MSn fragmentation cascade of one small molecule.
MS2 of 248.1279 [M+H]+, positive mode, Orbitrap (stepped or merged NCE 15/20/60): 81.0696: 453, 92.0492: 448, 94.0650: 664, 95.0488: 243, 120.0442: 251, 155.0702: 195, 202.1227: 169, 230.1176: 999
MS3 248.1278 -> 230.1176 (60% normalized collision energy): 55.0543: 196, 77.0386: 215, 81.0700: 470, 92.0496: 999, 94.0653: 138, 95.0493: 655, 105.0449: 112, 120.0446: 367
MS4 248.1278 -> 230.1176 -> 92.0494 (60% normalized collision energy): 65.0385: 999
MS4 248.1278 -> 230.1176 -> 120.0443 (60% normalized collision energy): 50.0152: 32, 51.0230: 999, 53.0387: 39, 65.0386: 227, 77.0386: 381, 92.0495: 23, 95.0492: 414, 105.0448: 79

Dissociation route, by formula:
C14H18NO3+ -(H2O)-> C14H16NO2+ -(C8H10O2)-> C6H6N+
C14H18NO3+ -(H2O)-> C14H16NO2+ -(C7H10O)-> C7H6NO+
formula: C14H17NO3
smiles: O=C(O)C1CCCCC1C(=O)Nc1ccccc1
